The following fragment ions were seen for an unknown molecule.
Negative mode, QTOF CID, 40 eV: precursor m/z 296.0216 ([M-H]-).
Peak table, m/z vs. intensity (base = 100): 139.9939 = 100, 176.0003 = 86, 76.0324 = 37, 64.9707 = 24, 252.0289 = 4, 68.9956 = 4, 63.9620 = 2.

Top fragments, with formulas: 176.0003 C3H5F3NO2S-; 139.9939 C6H4O2S-; 76.0324 C6H4-. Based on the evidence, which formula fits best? C10H10F3NO4S. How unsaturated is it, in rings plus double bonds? 5. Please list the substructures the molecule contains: carboxylic acid, sulfonamide, benzene ring, trifluoromethyl. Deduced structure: CN(CC(F)(F)F)S(=O)(=O)c1ccc(C(=O)O)cc1.
